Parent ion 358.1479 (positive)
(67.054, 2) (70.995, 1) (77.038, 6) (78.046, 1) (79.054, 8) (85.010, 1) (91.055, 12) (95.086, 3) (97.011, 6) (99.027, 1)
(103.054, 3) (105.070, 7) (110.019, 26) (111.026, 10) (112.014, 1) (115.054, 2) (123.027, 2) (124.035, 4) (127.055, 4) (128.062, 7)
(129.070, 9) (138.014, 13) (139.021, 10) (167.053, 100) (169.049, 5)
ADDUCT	[M+H]+
NEUTRAL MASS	357.1399
FORMULA	C20H23NO3S
SMILES	c1ccc(C2CN(C(=O)c3cc(CCC)c(C)s3)CC2C(=O)O)cc1
INSTRUMENT	Bruker timsTOF Pro 2
COLLISION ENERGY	60 eV
CCS	190.6
